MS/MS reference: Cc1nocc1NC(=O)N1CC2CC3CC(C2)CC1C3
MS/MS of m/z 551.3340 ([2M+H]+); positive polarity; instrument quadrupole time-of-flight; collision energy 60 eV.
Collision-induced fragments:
107.0869 4 C8H11+
135.1177 52 C10H15+
150.1276 16 C10H16N+
178.1234 100 C11H16NO+
276.1718 55 C15H22N3O2+
Collision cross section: 232.7
